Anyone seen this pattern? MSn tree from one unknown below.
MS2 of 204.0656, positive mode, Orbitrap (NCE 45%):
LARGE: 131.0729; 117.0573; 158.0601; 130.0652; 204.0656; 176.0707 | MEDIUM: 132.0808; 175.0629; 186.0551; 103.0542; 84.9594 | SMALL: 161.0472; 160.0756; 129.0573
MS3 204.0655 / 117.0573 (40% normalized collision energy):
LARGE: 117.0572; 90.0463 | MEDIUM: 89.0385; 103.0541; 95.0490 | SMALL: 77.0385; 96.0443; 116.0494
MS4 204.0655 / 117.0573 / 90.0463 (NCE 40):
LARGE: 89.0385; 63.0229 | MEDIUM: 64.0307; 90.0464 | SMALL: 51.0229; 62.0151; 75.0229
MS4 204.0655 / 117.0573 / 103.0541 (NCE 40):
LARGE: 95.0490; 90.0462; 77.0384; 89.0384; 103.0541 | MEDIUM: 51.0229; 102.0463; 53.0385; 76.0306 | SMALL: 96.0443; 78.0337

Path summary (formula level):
C11H10NO3+, minus C3H3O3 gives C8H7N+, minus CHN gives C7H6+
C11H10NO3+, minus C3H3O3 gives C8H7N+, minus N gives C8H7+
1. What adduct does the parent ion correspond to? [M+H]+
2. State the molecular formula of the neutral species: C11H9NO3
3. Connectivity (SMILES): Cc1nc(-c2ccco2)ccc1C(=O)O
4. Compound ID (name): 6-(furan-2-yl)-2-methylpyridine-3-carboxylic acid
